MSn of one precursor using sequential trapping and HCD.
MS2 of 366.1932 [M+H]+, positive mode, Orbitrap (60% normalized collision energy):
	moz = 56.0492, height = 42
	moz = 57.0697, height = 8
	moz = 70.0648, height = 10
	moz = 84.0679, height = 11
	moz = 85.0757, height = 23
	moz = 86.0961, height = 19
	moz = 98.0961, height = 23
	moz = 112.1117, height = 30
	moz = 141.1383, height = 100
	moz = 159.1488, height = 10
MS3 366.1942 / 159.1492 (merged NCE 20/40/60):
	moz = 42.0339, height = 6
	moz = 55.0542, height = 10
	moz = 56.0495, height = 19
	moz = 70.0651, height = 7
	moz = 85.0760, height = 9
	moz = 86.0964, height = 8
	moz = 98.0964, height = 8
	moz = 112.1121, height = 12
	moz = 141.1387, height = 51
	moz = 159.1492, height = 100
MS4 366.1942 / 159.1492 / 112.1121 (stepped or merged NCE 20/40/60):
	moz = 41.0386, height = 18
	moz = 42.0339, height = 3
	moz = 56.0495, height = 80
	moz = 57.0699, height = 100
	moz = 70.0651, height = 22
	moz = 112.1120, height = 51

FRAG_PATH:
C19H29ClN3O2+, minus C11H10ClNO gives C8H19N2O+, minus CH5NO gives C7H14N+
FORMULA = C19H28ClN3O2
SMILES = CC(C)(O)CN1CCN(C(=O)NC2CC(c3ccc(Cl)cc3)C2)CC1
